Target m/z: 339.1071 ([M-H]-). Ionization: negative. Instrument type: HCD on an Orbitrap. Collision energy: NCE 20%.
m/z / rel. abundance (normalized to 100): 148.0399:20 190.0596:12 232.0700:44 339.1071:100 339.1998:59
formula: C15H15F3N4O2
groups: amide; pyridine; pyrazole; trifluoromethyl
smiles: C1c2cc(C(F)(F)F)nn2CCN1C(=O)CCc1ccc(=O)[nH]c1
